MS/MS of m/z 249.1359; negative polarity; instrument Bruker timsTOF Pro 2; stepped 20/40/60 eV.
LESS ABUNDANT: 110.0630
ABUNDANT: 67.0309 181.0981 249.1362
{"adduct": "[M-H]-", "formula": "C12H18N4O2", "precursor_ion": "C12H17N4O2-", "smiles": "CC1CC(=O)NC(C(=O)NCCn2cccn2)C1", "name": "(2S,4S)-4-methyl-6-oxo-N-[2-(1H-pyrazol-1-yl)ethyl]piperidine-2-carboxamide"}
